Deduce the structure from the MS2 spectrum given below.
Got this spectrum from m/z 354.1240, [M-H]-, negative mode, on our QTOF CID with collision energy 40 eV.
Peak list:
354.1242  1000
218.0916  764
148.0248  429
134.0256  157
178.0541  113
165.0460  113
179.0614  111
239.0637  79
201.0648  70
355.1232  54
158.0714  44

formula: C17H17F4N3O
smiles: Cc1cc(F)ccc1C(=O)N1CCCC(c2ncc(C(F)(F)F)[nH]2)C1
